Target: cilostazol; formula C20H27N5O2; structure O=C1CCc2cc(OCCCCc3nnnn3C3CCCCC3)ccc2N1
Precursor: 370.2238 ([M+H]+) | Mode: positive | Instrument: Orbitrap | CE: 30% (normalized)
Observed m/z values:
strong, > 30 %:
125.0819 [C5H9N4+], 288.1463 [C14H18N5O2+]
medium, 5–30 %:
176.0707 [C10H10NO2+], 164.0705 [C9H10NO2+], 218.1179 [C13H16NO2+], 202.0864 [C12H12NO2+], 98.0836, 55.0540 [C4H7+], 55.0289, 243.1133
weak, ≤ 5 %:
97.0758, 189.0660
